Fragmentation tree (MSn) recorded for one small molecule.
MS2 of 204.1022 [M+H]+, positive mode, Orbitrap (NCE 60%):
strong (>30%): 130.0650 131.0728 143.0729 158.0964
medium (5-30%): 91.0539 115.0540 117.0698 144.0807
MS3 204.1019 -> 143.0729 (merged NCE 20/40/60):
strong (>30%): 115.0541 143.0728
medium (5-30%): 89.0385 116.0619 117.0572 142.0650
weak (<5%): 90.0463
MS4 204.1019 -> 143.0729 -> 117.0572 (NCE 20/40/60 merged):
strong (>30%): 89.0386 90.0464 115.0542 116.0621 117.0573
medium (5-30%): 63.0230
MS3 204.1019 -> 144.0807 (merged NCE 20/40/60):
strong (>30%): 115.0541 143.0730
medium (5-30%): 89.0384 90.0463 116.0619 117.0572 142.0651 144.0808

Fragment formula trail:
C12H14NO2+ -(C2H5O2)-> C10H9N+ -(C2H2)-> C8H7N+
C12H14NO2+ -(C2H4O2)-> C10H10N+
Question: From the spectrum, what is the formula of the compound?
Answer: C12H13NO2
Question: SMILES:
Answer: CC(C(=O)O)c1cn(C)c2ccccc12
Question: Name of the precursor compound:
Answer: 2-(1-methyl-1H-indol-3-yl)propanoic acid
